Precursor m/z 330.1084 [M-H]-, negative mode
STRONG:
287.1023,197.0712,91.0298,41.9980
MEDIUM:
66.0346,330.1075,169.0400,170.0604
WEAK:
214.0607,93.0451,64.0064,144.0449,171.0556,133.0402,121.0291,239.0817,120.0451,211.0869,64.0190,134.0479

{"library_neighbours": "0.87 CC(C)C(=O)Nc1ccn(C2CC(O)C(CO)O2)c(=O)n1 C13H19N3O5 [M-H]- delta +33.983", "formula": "C16H17N3O5", "fragments": "287.1023 C15H15N2O4-, 91.0298 C5H3N2-, 41.9980 CNO-", "neutral_losses": "CHNO (isocyanic acid) to 287.1023", "smiles": "O=C(Nc1ccn(C2CC(O)C(CO)O2)c(=O)n1)c1ccccc1", "name": "N4-Benzoyl-2'-deoxycytidine", "instrument": "Orbitrap ID-X, MSn scans merged into one pseudo-MS2", "collision_energy": "merged NCE 20/30/40/60"}
